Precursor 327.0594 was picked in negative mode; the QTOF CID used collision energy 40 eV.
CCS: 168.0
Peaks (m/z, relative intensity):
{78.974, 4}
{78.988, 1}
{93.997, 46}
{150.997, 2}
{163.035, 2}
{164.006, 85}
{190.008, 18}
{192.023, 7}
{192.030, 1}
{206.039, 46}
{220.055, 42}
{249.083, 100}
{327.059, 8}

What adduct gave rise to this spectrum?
[M-H]-
Which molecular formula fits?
C12H16N4O3S2
Best-matching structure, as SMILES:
CS(=O)(=O)N1CCN(Cc2nc3ccsc3c(=O)[nH]2)CC1
